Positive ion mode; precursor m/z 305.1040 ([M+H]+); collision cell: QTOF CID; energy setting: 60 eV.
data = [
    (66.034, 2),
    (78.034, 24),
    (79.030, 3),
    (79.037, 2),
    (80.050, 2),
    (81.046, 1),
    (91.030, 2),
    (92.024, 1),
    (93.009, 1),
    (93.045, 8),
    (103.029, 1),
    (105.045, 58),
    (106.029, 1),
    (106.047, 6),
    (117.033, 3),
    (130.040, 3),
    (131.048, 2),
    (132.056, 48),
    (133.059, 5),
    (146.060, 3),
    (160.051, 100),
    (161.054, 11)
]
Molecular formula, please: C17H12N4O2. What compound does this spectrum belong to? quinolin-3-yl 5-methylpyrazolo[1,5-a]pyrimidine-3-carboxylate. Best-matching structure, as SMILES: Cc1ccn2ncc(C(=O)Oc3cnc4ccccc4c3)c2n1.
